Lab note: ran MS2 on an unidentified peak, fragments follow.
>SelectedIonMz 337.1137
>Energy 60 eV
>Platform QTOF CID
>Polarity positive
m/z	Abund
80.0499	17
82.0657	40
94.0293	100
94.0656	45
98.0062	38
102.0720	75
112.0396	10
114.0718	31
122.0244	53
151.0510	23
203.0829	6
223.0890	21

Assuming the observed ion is [M+H]+, M is 337.1137 - 1.0073 = 336.1064 Da.
Accurate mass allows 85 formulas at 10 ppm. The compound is C15H17FN4O2S (+2.4 ppm, 9 rings plus double bonds).
Identify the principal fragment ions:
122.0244 C6H4NO2+, loss of C9H14FN3S
102.0720 C5H9FN+, loss of C10H9N3O2S
94.0656 C6H8N+, loss of C9H10FN3O2S
94.0293 C5H4NO+, loss of C10H14FN3OS
82.0657 C5H8N+, loss of C10H10FN3O2S
Compound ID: N-{[(2S,4S)-4-fluoro-1-[(1,3-thiazol-2-yl)methyl]pyrrolidin-2-yl]methyl}-3-hydroxypyridine-2-carboxamide; molecular formula C15H17FN4O2S; SMILES n1cccc(O)c1C(=O)NCC1CC(F)CN1Cc1nccs1
